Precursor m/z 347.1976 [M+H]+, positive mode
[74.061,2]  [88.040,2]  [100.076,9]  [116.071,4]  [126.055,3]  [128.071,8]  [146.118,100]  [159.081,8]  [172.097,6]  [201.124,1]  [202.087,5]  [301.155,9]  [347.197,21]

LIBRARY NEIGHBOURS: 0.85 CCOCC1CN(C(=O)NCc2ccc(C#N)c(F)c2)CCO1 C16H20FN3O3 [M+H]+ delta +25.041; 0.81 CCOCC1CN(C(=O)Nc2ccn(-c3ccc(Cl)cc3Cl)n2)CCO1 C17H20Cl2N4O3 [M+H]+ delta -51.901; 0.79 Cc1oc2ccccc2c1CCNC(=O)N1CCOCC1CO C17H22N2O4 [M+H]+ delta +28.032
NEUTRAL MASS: 346.1893
CANDIDATE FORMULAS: C14H29F3N2O2S (+0.4 ppm), C17H31FN2S2 (-2.7 ppm), C19H26N2O4 (+3.1 ppm), C19H26F4O (-4.8 ppm), C19H27ClN4 (-6.1 ppm); 38 CHNOPSFCl formulas within 10 ppm
FORMULA: C19H26N2O4
FRAGMENTS: 301.155 C17H21N2O3+; 202.087 C12H12NO2+; 172.097 C8H14NO3+; 159.081 C11H11O+; 146.118 C7H16NO2+; 128.071 C6H10NO2+; 116.071 C5H10NO2+; 100.076 C5H10NO+
DIAGNOSTIC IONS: 100.076 = methylene-morpholinium
NAME: 2-(ethoxymethyl)-N-[2-(2-methyl-1-benzofuran-3-yl)ethyl]morpholine-4-carboxamide
SMILES: CCOCC1CN(C(=O)NCCc2c(C)oc3ccccc23)CCO1
INSTRUMENT: Bruker timsTOF Pro 2
COLLISION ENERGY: 20 eV
CCS: 176.0
